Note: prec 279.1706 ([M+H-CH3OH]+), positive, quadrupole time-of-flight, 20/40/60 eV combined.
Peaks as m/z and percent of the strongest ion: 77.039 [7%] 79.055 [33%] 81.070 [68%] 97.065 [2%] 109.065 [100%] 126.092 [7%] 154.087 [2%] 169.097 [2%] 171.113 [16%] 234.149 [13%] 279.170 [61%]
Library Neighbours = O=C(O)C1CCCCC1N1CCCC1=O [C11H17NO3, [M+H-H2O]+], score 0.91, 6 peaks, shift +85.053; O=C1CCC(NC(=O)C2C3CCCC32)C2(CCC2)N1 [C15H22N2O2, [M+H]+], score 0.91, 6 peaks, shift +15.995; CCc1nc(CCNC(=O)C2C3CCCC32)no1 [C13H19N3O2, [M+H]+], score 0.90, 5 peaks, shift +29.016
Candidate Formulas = C16H26N2O4 (+0.9 ppm), C15H31ClO4 (-5.0 ppm), C14H31FN2S2 (-5.6 ppm); 22 CHNOPSFCl formulas within 10 ppm
Formula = C16H26N2O4
Rdbe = 5
Name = (3aR,7aR)-2-(1-methoxycyclohexanecarbonyl)-octahydropyrano[3,4-c]pyrrole-7a-carboxamide
Smiles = COC1(C(=O)N2CC3COCCC3(C(N)=O)C2)CCCCC1
